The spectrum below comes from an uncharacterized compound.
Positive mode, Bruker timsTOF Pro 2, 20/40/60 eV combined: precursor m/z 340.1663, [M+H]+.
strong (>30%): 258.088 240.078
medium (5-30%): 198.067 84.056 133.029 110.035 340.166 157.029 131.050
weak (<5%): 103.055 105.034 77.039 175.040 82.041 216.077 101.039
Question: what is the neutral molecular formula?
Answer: C19H21N3O3
Question: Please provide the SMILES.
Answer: O=C(CC1OC(=O)c2ccccc21)Nc1ccnn1C1CCCCC1
